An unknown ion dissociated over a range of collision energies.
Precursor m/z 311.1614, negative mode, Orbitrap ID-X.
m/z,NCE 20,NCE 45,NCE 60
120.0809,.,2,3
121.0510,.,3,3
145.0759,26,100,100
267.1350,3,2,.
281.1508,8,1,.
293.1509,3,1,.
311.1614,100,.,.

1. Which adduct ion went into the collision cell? [M-H]-
2. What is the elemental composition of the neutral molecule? C16H20N6O
3. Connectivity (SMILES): n1c(Nc2cc(C)cc(C)c2)nc2c(cnn2C)c1NCCO
